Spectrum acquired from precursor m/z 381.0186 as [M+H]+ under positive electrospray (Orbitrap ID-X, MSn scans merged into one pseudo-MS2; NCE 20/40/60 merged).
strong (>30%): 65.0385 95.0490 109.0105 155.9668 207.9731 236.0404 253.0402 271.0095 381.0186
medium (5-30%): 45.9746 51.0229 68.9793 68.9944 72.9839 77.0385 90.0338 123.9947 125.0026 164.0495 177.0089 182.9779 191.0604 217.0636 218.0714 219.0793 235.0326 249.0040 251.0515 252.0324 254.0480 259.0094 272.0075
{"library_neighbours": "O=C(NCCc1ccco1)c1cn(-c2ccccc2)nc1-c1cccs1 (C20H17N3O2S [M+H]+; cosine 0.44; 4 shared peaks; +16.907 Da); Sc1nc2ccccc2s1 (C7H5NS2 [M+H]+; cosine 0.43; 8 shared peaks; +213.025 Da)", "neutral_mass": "380.0110", "formula": "C16H8ClF3N4S", "precursor_ion": "C16H9ClF3N4S+", "diagnostic_ions": "77.0385 = phenyl", "rdbe": "13", "groups": "benzene ring; trifluoromethyl; aryl chloride", "smiles": "FC(F)(F)c1nnc2c(Sc3ccccc3)nc3ccc(Cl)cc3n12"}
